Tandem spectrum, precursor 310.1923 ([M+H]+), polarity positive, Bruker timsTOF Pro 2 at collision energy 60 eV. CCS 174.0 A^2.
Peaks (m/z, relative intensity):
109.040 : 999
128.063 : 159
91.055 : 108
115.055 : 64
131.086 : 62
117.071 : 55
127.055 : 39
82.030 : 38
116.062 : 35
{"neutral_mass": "309.1841", "precursor_ion": "C19H24N3O+", "fragments": "128.063 C10H8+, 109.040 C5H5N2O+, 91.055 C7H7+", "formula": "C19H23N3O", "rdbe": "10", "smiles": "C1N(C(=O)c2cnn(C)c2)CCCC12CCCc1ccccc12", "name": "1'-(1-methyl-1H-pyrazole-4-carbonyl)-3,4-dihydro-2H-spiro[naphthalene-1,3'-piperidine]"}
